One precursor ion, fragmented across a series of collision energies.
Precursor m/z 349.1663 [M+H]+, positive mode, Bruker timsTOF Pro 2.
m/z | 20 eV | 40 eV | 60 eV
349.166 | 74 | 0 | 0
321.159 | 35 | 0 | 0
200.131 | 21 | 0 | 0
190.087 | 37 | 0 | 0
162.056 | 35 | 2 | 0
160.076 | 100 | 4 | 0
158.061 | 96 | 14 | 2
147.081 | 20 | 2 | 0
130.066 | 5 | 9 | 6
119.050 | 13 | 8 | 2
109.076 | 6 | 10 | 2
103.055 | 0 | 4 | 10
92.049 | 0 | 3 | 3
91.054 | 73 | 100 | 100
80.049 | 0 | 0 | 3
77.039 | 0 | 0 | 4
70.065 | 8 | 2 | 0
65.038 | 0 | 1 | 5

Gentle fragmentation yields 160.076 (C10H10NO+) as the main ion, while stronger fragmentation makes 91.054 (C7H7+) the main ion.
Fragments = 190.087 C11H12NO2+, 162.056 C9H8NO2+, 160.076 C10H10NO+, 158.061 C10H8NO+, 147.081 C10H11O+, 119.050 C8H7O+, 91.054 C7H7+
Formula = C20H20N4O2
Smiles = O=C(c1cn(Cc2ccccc2)nn1)N1CCC(Oc2ccccc2)C1
Name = 1-benzyl-4-(3-phenoxypyrrolidine-1-carbonyl)-1H-1,2,3-triazole
